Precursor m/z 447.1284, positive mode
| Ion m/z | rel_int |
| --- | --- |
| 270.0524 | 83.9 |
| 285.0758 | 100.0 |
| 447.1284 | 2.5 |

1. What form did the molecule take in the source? [M+H]+
2. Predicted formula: C22H22O10
3. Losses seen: C6H10O5 (an anhydrohexose) to 285.0758
4. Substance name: Oroxylin 7-O-glucoside
5. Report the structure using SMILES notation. COc1c(OC2OC(CO)C(O)C(O)C2O)cc2oc(-c3ccccc3)cc(=O)c2c1O
6. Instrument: Orbitrap ID-X
7. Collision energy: stepped or merged NCE 15/20/60
